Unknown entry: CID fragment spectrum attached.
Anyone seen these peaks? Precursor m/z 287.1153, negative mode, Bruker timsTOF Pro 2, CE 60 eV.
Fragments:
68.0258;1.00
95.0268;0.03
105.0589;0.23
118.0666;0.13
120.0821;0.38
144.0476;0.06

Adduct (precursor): [M-H]-
Provide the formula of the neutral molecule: C14H16N4O3
Suggested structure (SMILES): CC(C(=O)Nc1cccc(CCC(=O)O)c1)n1cncn1
